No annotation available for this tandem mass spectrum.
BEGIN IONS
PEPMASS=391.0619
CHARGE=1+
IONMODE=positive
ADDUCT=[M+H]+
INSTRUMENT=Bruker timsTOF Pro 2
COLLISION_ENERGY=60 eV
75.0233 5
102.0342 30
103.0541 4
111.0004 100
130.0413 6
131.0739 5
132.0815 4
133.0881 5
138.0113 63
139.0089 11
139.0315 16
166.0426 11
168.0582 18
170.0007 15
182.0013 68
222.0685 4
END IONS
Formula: C19H16Cl2N2O3
Smiles: O=C(CCn1c(=O)oc2cc(Cl)ccc21)N1CCc2ccc(Cl)cc2C1
